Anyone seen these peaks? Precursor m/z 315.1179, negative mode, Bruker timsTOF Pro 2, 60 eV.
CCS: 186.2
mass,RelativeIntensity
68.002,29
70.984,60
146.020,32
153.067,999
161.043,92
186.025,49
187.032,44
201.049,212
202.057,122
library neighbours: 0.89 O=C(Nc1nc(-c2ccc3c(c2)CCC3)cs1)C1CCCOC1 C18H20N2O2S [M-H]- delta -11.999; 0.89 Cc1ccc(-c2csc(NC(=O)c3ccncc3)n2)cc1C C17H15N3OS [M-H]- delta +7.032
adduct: [M-H]-
formula: C17H20N2O2S
fragments: 202.057 C11H10N2S-, 201.049 C11H9N2S-, 187.032 C10H7N2S-, 186.025 C10H6N2S-
rdbe: 9
smiles: CCc1ccc(-c2csc(NC(=O)C3CCOCC3)n2)cc1
